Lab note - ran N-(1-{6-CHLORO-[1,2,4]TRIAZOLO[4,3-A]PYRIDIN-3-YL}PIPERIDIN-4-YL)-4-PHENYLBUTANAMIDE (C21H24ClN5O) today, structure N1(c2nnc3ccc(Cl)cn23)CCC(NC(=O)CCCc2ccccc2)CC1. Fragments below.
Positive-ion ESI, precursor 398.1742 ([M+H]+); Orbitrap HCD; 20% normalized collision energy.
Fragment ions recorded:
mz,intensity,formula
135.0437,27,
235.0741,75,C11H12ClN4+
252.1007,329,C11H15ClN5+
398.1742,999,C21H25ClN5O+
